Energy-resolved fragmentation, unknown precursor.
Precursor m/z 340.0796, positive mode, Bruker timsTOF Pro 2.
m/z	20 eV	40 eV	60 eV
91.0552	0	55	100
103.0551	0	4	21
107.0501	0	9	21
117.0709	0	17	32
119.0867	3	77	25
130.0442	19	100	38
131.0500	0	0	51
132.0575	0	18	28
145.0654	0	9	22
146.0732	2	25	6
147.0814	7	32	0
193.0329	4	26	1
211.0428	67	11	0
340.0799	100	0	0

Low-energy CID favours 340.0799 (C14H18N3O3S2+), whereas high-energy CID favours 91.0552 (C7H7+).
- Fragmented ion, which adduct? [M+H]+
- Fragment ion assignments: 211.0428 C10H11O3S+; 193.0329 C10H9O2S+; 147.0814 C10H11O+; 145.0654 C10H9O+; 131.0500 C9H7O+; 130.0442 C4H8N3S+; 119.0867 C9H11+; 117.0709 C9H9+
- What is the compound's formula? C14H17N3O3S2
- SMILES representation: CCc1nnc(NS(=O)(=O)c2cccc3c2OC(C)(C)C3)s1
